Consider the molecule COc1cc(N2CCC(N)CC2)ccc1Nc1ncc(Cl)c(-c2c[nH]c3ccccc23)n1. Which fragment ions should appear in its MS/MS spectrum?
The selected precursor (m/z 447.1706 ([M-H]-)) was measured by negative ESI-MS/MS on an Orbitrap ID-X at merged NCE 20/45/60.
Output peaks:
strong (>30%): 447.1693 [C24H24ClN6O-] 432.1455 [C23H21ClN6O-]
medium (5-30%): 415.1432 [C23H20ClN6-] 230.1171 141.0455
weak (<5%): 280.1195 [C15H14N5O-]
